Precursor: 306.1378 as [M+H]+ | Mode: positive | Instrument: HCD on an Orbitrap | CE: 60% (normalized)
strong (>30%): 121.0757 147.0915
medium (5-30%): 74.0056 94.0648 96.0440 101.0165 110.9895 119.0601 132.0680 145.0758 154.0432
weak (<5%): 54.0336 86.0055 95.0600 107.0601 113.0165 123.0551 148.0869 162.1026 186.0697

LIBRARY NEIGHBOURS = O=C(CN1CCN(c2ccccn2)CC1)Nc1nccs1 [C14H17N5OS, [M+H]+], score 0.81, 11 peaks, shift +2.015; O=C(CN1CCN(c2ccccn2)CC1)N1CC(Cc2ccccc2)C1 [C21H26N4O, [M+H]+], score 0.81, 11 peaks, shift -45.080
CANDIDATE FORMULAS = C13H21ClFN3O2 (-0.4 ppm), C14H19N5OS (-1.7 ppm), C16H20ClN3O (+3.4 ppm); 14 CHNOPSFCl formulas within 5 ppm
FORMULA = C14H19N5OS
FRAGMENTS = 154.0432 C6H8N3S+; 147.0915 C9H11N2+; 132.0680 C8H8N2+; 121.0757 C7H9N2+; 101.0165 C3H5N2S+
SMILES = COCCc1nsc(N2CCN(c3ccccn3)CC2)n1
